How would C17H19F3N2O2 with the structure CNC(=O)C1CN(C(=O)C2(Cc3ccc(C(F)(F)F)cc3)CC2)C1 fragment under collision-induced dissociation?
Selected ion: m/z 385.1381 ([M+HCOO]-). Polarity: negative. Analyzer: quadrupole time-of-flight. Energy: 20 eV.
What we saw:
1) 242.081;40
2) 245.111;99
3) 299.119;33 (C17H16FN2O2-)
4) 317.126;32
5) 318.136;27
6) 319.125;499 (C17H17F2N2O2-)
7) 339.133;999 (C17H18F3N2O2-)
